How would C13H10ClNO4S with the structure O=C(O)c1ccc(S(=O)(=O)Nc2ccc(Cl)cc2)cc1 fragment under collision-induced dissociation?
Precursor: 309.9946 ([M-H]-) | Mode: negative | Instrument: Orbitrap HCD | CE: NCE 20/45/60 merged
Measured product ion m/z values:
# Product m/z	intensity	annotation
93.034	0.11	C6H5O-
125.003	0.10
126.011	0.10	C6H5ClN-
166.066	0.03
202.043	0.63
246.032	0.08
309.994	1.00	C13H9ClNO4S-
